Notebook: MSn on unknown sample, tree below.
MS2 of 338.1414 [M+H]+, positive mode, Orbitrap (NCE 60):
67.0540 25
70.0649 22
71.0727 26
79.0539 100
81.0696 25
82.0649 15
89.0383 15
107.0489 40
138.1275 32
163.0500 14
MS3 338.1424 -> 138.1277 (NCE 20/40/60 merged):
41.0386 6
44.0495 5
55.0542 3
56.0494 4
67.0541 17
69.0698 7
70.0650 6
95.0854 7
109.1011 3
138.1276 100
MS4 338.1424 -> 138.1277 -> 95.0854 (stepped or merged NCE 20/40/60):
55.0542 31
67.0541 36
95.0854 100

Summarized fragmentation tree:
C17H24NO4S+ -(C8H8O4S)-> C9H16N+ -(C2H5N)-> C7H11+
Question: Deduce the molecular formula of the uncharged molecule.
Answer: C17H23NO4S
Question: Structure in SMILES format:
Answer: O=C(O)Cc1cccc(S(=O)(=O)N2CCC(C3CCCC3)C2)c1
